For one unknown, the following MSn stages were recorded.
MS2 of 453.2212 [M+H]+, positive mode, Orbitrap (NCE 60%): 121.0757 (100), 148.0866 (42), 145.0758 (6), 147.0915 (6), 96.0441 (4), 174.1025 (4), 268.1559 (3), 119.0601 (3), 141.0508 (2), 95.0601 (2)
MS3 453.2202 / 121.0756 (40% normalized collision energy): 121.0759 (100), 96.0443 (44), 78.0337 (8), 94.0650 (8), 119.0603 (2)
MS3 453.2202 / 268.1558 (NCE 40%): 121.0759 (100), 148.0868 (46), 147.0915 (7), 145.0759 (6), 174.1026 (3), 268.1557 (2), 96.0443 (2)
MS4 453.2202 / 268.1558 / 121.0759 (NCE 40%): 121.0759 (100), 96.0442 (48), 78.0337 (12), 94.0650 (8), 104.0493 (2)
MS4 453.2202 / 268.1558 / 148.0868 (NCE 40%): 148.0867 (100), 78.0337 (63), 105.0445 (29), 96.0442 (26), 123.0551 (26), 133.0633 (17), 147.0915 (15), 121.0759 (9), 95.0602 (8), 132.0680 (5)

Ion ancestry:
C24H27F2N6O+, minus C17H18F2N4O gives C7H9N2+
C24H27F2N6O+, minus C9H9F2NO gives C15H18N5+, minus C8H9N3 gives C7H9N2+
C24H27F2N6O+, minus C9H9F2NO gives C15H18N5+, minus C7H8N2 gives C8H10N3+
State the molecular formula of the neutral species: C24H26F2N6O
Proposed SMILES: n1c(C(C)NC(=O)CCc2ccc(F)c(F)c2)cncc1N1CCN(c2ccccn2)CC1
